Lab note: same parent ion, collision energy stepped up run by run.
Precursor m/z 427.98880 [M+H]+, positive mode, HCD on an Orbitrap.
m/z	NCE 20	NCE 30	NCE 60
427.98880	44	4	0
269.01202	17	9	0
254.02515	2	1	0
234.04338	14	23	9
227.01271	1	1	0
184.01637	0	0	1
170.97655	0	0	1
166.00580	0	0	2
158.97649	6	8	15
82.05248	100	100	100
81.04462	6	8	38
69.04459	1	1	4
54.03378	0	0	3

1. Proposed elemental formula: C18H13Cl4N3O
2. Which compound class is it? Benzenoids > Benzene and substituted derivatives > Halobenzenes
3. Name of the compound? oxiconazole
4. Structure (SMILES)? Clc1ccc(CON=C(Cn2ccnc2)c2ccc(Cl)cc2Cl)c(Cl)c1
